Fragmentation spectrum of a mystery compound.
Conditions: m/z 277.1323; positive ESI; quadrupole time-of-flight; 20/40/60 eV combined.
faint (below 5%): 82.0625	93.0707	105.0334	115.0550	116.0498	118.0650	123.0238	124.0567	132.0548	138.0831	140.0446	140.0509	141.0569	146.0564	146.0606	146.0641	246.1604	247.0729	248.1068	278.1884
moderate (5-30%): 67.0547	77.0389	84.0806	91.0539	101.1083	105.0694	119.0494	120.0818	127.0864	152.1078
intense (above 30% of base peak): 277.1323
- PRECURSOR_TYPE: [M+Na]+
- Top-ranked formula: C13H19FN2O2
- Which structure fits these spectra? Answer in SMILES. CC(C)N(CCOc1ccc(F)cc1)CC(N)=O
